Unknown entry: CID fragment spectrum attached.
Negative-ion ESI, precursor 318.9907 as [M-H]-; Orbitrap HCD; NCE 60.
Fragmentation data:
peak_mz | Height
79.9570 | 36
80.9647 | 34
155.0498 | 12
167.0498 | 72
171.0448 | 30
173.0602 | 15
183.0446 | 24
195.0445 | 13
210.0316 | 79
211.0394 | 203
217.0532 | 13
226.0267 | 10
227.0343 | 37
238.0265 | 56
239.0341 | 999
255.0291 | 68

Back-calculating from [M-H]-, 318.9907 + 1.0073 yields a neutral mass of 319.9980 Da.
51 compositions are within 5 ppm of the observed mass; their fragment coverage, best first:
C12H10F2O4S2 -2.8 ppm, 98%
C14H8O7S -3.4 ppm, 98%
C15H9FO3S2 +0.8 ppm, 30%
Candidate C14H8O7S preferred (-3.4 ppm, RDBE 11); candidates such as C12H10F2O4S2 achieve the same coverage only with more heteroatom kinds.
Identify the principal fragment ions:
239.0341 C14H7O4-, loss of sulfur trioxide (O3S)
238.0265 C14H6O4-, loss of HO3S
211.0394 C13H7O3-, loss of CO4S
210.0316 C13H6O3-, loss of CHO4S
167.0498 C12H7O-, loss of C2O6S
80.9647 HO3S-, loss of C14H6O4
79.9570 O3S-, loss of C14H7O4; SO3 radical anion
Which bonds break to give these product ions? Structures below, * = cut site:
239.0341 *c1cc2c(c(O)c1O)C(=O)c1ccccc1C2=O
238.0265 *c1cc2c(c(O)c1O)C(=O)c1ccccc1C2=O
80.9647 *S(=O)(=O)O
79.9570 *S(=O)(=O)O
The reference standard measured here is 3-Alizarinsulfonic acid, C14H8O7S, O=S(=O)(O)c1cc2c(c(O)c1O)C(=O)c1ccccc1C2=O.
